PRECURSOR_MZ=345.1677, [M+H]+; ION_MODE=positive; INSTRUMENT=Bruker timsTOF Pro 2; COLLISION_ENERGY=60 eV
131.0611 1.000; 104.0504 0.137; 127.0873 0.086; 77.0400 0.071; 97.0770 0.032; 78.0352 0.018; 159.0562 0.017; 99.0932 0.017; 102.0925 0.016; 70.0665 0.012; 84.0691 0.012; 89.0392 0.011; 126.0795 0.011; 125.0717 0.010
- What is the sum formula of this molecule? C16H20N6O3
- Which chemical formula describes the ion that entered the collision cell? C16H21N6O3+
- Do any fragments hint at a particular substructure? 77.0400 = phenyl
- Annotation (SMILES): COCCN1CCN(C(=O)Cc2ccc(-n3cnnn3)cc2)CC1=O
